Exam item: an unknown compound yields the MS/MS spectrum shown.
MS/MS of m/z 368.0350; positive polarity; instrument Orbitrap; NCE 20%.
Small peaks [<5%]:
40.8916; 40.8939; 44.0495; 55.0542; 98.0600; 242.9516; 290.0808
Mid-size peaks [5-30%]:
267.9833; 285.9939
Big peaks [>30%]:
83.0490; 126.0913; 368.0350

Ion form [M+H]+; neutral M computed as 368.0350 - 1.0073 = 367.0277.
The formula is C13H14BrN5O3 (-0.8 ppm, RDBE 9).
Going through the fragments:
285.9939 C8H9BrN5O2+, loss of C5H6O
267.9833 C8H7BrN5O+, loss of C5H8O2
126.0913 C7H12NO+, loss of C6H3BrN4O2
83.0490 C5H7O+, loss of C8H8BrN5O2
55.0542 C4H7+, loss of C9H8BrN5O3
Explained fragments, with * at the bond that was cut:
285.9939 *OCCN(*)C(=O)c1nc2ncc(Br)cn2n1
267.9833 *CCN(*)C(=O)c1nc2ncc(Br)cn2n1
83.0490 *CC1(*)CCOC1
Candidate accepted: O=C(c1nc2ncc(Br)cn2n1)N1CCOCC12CCOC2, C13H14BrN5O3.
